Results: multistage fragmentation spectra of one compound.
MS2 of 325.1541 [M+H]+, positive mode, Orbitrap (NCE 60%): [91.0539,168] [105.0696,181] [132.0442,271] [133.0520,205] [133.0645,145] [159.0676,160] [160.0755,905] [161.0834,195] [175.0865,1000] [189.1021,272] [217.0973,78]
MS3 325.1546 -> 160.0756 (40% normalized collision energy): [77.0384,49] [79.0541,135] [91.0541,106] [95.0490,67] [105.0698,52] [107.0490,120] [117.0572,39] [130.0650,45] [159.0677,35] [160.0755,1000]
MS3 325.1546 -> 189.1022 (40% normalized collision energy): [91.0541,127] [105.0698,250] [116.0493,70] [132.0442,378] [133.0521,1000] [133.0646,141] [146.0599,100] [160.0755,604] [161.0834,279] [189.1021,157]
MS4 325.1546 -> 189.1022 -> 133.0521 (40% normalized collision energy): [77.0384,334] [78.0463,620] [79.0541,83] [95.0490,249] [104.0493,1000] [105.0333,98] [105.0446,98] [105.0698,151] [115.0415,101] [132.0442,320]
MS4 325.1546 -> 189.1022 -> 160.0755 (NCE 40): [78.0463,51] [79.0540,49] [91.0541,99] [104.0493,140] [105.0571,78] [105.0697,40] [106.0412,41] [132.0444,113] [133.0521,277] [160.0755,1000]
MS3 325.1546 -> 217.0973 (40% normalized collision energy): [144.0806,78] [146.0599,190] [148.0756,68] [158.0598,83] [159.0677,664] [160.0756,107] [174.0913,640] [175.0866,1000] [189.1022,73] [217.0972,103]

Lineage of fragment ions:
C19H21N2O3+ -(C9H11NO2)-> C10H10NO+
C19H21N2O3+ -(C8H8O2)-> C11H13N2O+ -(C3H6N)-> C8H7NO+
C19H21N2O3+ -(C8H8O2)-> C11H13N2O+ -(CH3N)-> C10H10NO+
C19H21N2O3+ -(C7H8O)-> C12H13N2O2+
{"formula": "C19H20N2O3", "smiles": "Cc1ccc(OCC(=O)NN=C2CCOc3c(C)cccc32)cc1", "name": "N'-(8-methyl-2,3-dihydro-4H-chromen-4-ylidene)-2-(4-methylphenoxy)acetohydrazide"}
